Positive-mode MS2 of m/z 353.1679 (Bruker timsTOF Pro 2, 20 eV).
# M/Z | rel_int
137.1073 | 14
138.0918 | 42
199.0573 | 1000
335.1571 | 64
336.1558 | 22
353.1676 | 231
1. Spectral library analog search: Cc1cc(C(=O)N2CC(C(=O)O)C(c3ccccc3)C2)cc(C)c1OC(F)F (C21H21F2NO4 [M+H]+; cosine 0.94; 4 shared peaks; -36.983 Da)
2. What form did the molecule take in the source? [M+H]+
3. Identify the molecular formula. C18H22F2N2O3
4. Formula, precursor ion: C18H23F2N2O3+
5. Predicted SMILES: O(c1c(C)cc(C(=O)NC2CCC(=O)NC23CCC3)cc1C)C(F)F
